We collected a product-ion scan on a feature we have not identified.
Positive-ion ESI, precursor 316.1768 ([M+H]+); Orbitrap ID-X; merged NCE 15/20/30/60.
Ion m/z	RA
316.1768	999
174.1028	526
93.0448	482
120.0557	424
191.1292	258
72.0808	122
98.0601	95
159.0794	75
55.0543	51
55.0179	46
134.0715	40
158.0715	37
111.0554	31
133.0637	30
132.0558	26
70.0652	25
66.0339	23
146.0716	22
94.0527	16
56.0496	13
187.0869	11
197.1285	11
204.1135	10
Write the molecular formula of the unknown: C16H21N5O2. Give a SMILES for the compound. CC(C)C(NC(=O)C1CCCC(=O)N1)c1nnc2ccccn12.
